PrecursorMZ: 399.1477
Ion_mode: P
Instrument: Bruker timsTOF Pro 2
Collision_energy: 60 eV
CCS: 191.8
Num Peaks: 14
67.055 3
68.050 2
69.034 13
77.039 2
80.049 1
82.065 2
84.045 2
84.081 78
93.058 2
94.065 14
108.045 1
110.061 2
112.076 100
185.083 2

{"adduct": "[M+H]+", "neutral_mass": "398.1397", "precursor_ion": "C22H24ClN2O3+", "fragments": "112.076 C6H10NO+, 94.065 C6H8N+, 84.081 C5H10N+", "diagnostic_ions": "84.081 = tetrahydropyridinium (piperidine type)", "formula": "C22H23ClN2O3", "rdbe": "12", "groups": "amide; benzene ring; piperidine; aryl chloride", "smiles": "C1CC(C(=O)Nc2ccccc2Oc2ccccc2Cl)CCN1C(=O)C1CC1", "name": "N-[2-(2-chlorophenoxy)phenyl]-1-cyclopropanecarbonylpiperidine-4-carboxamide"}
